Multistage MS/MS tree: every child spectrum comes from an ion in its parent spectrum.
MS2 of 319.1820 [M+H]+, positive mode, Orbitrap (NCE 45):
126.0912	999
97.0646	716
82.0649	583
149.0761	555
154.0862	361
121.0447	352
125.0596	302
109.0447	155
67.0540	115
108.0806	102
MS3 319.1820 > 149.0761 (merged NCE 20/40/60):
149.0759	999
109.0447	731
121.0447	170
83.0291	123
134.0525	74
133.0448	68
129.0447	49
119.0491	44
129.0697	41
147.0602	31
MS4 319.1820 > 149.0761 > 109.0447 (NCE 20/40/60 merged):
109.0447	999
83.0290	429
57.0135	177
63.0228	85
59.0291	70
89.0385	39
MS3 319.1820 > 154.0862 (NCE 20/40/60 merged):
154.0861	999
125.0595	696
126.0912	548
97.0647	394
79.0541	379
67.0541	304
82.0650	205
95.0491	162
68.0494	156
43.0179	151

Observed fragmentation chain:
C18H24FN2O2+ -(C8H14N2O2)-> C10H10F+ -(C3H4)-> C7H6F+
C18H24FN2O2+ -(C10H12FN)-> C8H12NO2+
1. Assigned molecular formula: C18H23FN2O2
2. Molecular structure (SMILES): O=C(NCC1(c2ccc(F)cc2)CC1)C12CNCC1CCOC2
